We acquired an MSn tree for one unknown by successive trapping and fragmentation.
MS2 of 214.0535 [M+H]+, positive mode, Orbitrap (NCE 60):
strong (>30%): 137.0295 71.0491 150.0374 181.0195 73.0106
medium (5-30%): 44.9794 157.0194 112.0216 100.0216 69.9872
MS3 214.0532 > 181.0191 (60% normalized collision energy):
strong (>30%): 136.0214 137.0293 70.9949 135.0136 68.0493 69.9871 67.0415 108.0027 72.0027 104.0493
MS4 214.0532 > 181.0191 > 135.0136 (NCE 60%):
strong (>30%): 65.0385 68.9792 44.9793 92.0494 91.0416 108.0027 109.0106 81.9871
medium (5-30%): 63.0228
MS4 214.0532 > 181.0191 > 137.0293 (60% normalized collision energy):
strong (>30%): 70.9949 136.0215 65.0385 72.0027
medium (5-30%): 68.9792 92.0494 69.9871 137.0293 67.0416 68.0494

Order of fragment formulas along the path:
C9H12NO3S+ -(CH5O)-> C8H7NO2S+ -(CH2O2)-> C7H5NS+
C9H12NO3S+ -(CH5O)-> C8H7NO2S+ -(CO2)-> C7H7NS+
1. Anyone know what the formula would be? C9H11NO3S
2. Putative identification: 4-methyl-2-(oxolan-2-yl)-1,3-thiazole-5-carboxylic acid
3. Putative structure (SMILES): s1c(C2CCCO2)nc(C)c1C(=O)O
